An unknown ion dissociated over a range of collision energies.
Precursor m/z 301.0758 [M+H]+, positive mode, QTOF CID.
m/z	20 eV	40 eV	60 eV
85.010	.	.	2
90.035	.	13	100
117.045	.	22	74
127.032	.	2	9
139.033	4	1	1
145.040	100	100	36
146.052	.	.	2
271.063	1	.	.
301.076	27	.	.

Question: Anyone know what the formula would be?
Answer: C14H12N4O2S
Question: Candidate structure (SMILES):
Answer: O=C(Nc1nc2c(s1)COCC2)c1cccc2cn[nH]c12
